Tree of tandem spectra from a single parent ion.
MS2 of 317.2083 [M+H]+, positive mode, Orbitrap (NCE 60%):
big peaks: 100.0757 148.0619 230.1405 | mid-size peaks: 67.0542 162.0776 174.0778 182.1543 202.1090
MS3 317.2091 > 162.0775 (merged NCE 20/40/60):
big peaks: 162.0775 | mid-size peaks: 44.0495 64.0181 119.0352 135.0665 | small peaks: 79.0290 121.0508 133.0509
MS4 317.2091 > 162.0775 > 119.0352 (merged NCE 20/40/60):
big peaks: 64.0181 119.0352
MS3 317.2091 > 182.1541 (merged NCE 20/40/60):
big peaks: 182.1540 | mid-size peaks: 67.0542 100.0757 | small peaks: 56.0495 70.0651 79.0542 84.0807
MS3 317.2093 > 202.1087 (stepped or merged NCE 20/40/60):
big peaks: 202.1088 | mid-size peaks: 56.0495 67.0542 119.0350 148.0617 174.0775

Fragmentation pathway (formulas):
C16H25N6O+ -(C9H17NO)-> C7H8N5+ -(C2H5N)-> C5H3N4+
C16H25N6O+ -(C5H5N5)-> C11H20NO+
C16H25N6O+ -(C6H13NO)-> C10H12N5+
formula	C16H24N6O
smiles	c1nc(N2CCC(CCN3CCOCC3)CC2)c2cn[nH]c2n1
